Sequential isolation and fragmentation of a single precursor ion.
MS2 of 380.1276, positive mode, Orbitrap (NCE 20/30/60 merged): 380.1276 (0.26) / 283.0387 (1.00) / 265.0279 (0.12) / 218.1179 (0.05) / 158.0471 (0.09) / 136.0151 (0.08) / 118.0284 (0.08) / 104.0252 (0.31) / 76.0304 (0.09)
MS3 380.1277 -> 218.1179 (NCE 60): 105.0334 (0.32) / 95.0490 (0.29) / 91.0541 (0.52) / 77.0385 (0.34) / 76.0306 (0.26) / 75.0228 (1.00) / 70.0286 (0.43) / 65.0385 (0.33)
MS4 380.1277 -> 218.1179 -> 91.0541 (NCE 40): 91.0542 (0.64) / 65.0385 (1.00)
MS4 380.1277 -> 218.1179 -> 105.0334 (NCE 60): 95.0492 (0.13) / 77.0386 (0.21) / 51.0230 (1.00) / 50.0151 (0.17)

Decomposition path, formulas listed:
C17H22N3O5S+ -(C4H6N2O3S)-> C13H16NO2+ -(C6H11NO)-> C7H5O+
- Precursor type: [M+H]+
- Formula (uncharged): C17H21N3O5S
- Structure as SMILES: Cc1cc(NS(=O)(=O)c2cccc(C(=O)N3CCOCC(C)C3)c2)no1
